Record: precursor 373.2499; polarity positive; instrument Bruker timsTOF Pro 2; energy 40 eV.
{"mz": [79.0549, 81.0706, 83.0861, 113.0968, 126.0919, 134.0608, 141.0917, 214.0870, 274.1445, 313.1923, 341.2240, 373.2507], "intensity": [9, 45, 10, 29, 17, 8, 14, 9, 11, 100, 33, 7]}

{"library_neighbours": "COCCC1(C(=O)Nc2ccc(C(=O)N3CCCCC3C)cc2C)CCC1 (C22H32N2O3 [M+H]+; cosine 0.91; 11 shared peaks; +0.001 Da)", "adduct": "[M+H]+", "neutral_mass": "372.2413", "formula": "C22H32N2O3", "fragments": "341.2240 C21H29N2O2+; 313.1923 C19H25N2O2+; 81.0706 C6H9+", "neutral_losses": "CH4O (methanol) to 341.2240", "smiles": "COCCC1(C(=O)Nc2ccc(C(=O)N3CCCC(C)C3)cc2C)CCC1"}
